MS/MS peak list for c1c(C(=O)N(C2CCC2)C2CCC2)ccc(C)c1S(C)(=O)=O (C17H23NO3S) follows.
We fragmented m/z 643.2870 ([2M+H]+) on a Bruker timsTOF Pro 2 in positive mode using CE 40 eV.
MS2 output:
322.147 100 C17H24NO3S+
268.101 22 C13H18NO3S+
197.028 11 C9H9O3S+
Collision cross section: 243.0
